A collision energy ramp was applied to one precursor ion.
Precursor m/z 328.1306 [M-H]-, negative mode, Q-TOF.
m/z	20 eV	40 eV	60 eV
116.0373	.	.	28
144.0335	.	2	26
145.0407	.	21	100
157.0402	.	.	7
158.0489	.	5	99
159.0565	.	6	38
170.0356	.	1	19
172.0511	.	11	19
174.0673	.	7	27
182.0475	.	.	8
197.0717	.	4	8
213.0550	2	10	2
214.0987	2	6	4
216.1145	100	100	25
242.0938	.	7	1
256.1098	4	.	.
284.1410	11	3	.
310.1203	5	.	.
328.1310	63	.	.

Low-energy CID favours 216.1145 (C12H14N3O-), whereas high-energy CID favours 145.0407 (C8H5N2O-).
{"formula": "C17H19N3O4", "name": "2-{[(4-oxo-3,4-dihydroquinazolin-2-yl)methyl](propan-2-yl)carbamoyl}cyclopropane-1-carboxylic acid", "smiles": "CC(C)N(Cc1nc2ccccc2c(=O)[nH]1)C(=O)C1CC1C(=O)O"}
